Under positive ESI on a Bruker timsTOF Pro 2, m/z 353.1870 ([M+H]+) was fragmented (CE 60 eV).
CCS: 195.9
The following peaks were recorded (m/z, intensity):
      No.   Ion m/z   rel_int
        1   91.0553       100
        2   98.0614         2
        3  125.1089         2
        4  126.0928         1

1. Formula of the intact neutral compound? C21H24N2O3
2. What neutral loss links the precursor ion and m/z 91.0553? C14H18N2O3
3. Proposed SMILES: O=C(NCCCN1CCCC1=O)c1ccc(OCc2ccccc2)cc1
